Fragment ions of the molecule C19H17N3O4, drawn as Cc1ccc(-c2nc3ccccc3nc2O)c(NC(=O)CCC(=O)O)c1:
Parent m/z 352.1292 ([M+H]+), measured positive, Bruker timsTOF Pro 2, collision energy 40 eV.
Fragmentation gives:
- High, 30-100%: 224.1187; 234.1027; 252.1137
- Mid, 5-30%: 101.0239; 134.0605; 235.0874; 288.1129
- Low, 0-5%: 106.0656; 119.0606; 131.0607; 145.0401; 159.0556; 209.0948; 219.0789; 237.0910; 260.1192; 306.1240; 334.1198
CCS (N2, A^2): 179.0
